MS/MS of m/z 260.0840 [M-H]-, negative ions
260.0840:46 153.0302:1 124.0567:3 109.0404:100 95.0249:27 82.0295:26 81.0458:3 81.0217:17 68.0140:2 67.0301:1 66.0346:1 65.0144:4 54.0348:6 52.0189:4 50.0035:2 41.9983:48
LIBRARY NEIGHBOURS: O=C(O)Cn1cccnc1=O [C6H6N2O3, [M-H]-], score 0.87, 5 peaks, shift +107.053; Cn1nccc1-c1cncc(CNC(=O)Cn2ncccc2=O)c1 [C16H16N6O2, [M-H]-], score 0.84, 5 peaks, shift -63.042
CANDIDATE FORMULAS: C13H12FN3O2 (-0.3 ppm), C16H11N3O (+4.1 ppm), C10H13F2N3O3 (-4.7 ppm); 11 CHNOPSFCl formulas within 5 ppm
FORMULA: C13H12FN3O2
SMILES: Cc1cc(NC(=O)Cn2cccnc2=O)ccc1F
INSTRUMENT: Orbitrap ID-X, MSn scans merged into one pseudo-MS2
COLLISION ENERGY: merged NCE 20/30/40/60
